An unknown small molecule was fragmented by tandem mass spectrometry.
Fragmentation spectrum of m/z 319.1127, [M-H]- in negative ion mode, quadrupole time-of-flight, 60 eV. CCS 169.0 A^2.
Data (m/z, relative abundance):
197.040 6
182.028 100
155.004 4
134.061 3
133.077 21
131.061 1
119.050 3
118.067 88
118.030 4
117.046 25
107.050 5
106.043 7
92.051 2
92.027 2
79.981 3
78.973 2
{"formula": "C16H20N2O3S", "smiles": "CC(c1ccc(S(N)(=O)=O)cc1)N(C)Cc1cccc(O)c1"}
